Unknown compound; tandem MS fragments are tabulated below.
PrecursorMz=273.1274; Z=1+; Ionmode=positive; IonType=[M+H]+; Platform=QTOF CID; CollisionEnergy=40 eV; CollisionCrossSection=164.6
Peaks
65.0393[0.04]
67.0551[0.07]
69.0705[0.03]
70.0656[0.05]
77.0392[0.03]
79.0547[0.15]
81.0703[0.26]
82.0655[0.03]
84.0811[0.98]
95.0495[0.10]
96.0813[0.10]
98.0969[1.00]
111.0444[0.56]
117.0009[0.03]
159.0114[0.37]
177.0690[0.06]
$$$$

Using [M+H]+, the arithmetic 273.1274 - 1.0073 gives 272.1201 Da for M.
Taking C12H20N2O3S from the 25 candidates at 10 ppm (+2.4 ppm error, RDBE 4).
Formulas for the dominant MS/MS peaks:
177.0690 C6H13N2O2S+, loss of C6H8O
159.0114 C6H7O3S+, loss of C6H14N2
98.0969 C6H12N+, loss of C6H9NO3S
96.0813 C6H10N+, loss of C6H11NO3S
95.0495 C6H7O+, loss of C6H14N2O2S
84.0811 C5H10N+, loss of C7H11NO3S; tetrahydropyridinium (piperidine type)
81.0703 C6H9+, loss of C6H12N2O3S
79.0547 C6H7+, loss of C6H14N2O3S
67.0551 C5H7+, loss of C7H14N2O3S
For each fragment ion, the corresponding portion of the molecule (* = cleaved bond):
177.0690 *S(=O)(=O)NCC1CCCCN1
159.0114 *S(=O)(=O)c1cc(C)oc1C
98.0969 *CC1CCCCN1
96.0813 *CC1CCCCN1
All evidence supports C12H20N2O3S with the connectivity Cc1cc(S(=O)(=O)NCC2CCCCN2)c(C)o1.
